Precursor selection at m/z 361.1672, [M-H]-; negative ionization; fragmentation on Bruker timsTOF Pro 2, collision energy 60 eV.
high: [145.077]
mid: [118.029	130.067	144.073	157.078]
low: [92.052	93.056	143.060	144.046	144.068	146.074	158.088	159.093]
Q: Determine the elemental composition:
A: C21H22N4O2
Q: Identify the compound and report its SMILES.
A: Cc1cc2ncn(CC(=O)Nc3cccc(C(=O)NC4CC4)c3)c2cc1C
